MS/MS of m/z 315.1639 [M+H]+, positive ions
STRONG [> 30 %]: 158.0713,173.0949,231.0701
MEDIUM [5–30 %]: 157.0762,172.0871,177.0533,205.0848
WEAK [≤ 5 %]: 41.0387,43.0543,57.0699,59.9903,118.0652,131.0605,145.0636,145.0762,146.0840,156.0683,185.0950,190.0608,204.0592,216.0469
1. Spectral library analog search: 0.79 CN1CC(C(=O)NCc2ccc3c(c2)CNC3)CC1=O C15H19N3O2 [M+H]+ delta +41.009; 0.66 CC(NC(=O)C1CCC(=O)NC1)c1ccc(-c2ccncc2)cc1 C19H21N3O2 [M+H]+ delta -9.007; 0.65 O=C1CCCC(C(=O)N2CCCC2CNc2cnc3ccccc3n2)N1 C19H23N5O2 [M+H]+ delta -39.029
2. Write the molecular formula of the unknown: C17H22N4S
3. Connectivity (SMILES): CCCCCCSc1nnc2c(n1)[nH]c1ccc(CC)cc12
4. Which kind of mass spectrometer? Orbitrap ID-X
5. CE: 60% (normalized)
